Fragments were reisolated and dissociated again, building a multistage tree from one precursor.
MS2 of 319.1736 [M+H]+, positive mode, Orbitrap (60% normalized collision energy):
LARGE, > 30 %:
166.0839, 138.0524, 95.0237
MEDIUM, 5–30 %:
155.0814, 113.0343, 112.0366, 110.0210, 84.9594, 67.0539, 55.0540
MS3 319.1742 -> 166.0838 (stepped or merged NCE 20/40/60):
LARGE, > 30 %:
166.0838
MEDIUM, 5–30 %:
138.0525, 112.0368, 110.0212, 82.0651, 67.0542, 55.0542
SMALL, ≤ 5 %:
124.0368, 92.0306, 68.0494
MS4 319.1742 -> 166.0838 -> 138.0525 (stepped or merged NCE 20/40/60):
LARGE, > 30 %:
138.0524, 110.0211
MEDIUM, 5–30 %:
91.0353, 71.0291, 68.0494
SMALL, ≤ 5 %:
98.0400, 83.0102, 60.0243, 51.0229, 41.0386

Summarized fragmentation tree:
C14H22F3N4O+ -(C7H11N3O)-> C7H11F3N+ -(C2H4)-> C5H7F3N+
MolecularFormula: C14H21F3N4O. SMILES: CC(C)n1ccc(C(=O)NC2CCCN(CC(F)(F)F)C2)n1.
